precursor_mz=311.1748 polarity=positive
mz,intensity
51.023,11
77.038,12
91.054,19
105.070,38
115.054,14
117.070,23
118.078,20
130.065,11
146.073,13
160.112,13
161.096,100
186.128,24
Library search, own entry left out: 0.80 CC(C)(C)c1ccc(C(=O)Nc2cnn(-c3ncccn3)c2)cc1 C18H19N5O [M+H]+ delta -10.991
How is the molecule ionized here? [M+H]+
Which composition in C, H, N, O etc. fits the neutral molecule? C19H22N2O2
Which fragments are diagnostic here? 77.038 = phenyl
Suggested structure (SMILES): CC(C)(C)c1ccc(C(=O)N2CC(Oc3ccncc3)C2)cc1
Name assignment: 4-{[1-(4-tert-butylbenzoyl)azetidin-3-yl]oxy}pyridine
MS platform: Orbitrap ID-X, MSn scans merged into one pseudo-MS2
CE: NCE 20/30/40/60 merged
